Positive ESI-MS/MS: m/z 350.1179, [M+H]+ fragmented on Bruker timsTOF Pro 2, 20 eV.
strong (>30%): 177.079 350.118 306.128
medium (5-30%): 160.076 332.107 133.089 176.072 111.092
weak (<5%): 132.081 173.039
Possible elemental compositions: C11H22F2NO7P (+1.2 ppm), C16H19N3O4S (+2.9 ppm), C13H18ClF2N5O2 (-3.1 ppm), C19H13F2N5 (-9.4 ppm); 88 CHNOPSFCl formulas within 10 ppm
Based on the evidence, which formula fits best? C16H19N3O4S
Can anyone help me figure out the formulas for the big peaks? 306.128 C15H20N3O2S+; 177.079 C10H11NO2+; 160.076 C10H10NO+
DBE: 9
Functional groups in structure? carboxylic acid, aniline nitrogen, sulfonamide, benzene ring, imidazole
Which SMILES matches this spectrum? CC(C)n1cnc(S(=O)(=O)N2CCCc3cc(C(=O)O)ccc32)c1
